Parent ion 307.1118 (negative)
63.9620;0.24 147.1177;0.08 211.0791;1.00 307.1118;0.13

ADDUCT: [M-H]-
FORMULA: C15H20N2O3S
FRAGMENTS: 211.0791 C11H15O2S-; 147.1177 C11H15-; 63.9620 O2S-
GROUPS: sulfonamide, benzene ring
SMILES: Cc1ccc(C(C)(C)C)cc1S(=O)(=O)Nc1cnoc1C
INSTRUMENT: Orbitrap ID-X
COLLISION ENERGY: merged NCE 15/20/60
